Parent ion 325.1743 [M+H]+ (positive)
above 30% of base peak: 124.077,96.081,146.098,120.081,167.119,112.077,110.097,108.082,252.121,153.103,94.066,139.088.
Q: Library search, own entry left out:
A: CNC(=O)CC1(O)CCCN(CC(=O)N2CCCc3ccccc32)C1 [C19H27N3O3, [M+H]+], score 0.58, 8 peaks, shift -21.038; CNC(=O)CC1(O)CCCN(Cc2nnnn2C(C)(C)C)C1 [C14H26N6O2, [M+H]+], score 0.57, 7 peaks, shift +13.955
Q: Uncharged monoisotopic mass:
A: 324.1661
Q: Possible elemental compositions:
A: C14H23F3N2O3 (+2.9 ppm), C18H26FO2P (+4.9 ppm), C22H22F2 (-6.0 ppm), C9H22ClFN10 (-9.6 ppm); 35 CHNOPSFCl formulas within 10 ppm
Q: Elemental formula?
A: C14H23F3N2O3
Q: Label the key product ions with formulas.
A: 112.077 C6H10NO+, 110.097 C7H12N+, 96.081 C6H10N+
Q: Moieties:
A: lactam, alcohol, tertiary amine, piperidine, trifluoromethyl
Q: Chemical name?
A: 8-[2-hydroxy-3-(2,2,2-trifluoroethoxy)propyl]-2-methyl-2,8-diazaspiro[4.5]decan-1-one
Q: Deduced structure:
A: CN1CCC2(CCN(CC(O)COCC(F)(F)F)CC2)C1=O
Q: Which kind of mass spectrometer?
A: Bruker timsTOF Pro 2
Q: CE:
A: 60 eV
Q: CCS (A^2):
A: 169.7
